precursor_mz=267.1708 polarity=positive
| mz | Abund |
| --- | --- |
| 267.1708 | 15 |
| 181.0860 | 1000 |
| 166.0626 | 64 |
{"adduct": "[M+H]+", "candidate_formulas": "C7H22N8OS (-0.8 ppm), C14H22N2O3 (+1.8 ppm), C11H23FN2O4 (-2.5 ppm), C12H24F2N2S (+2.6 ppm), C12H27O4P (-4.4 ppm)", "formula": "C14H22N2O3", "fragments": "181.0860 C10H13O3+, 166.0626 C9H10O3+", "class": "Benzene and substituted derivatives / Phenylmethylamines", "name": "Trimetazidine", "smiles": "c1cc(OC)c(OC)c(OC)c1CN1CCNCC1", "instrument": "Orbitrap ID-X", "collision_energy": "NCE 20"}
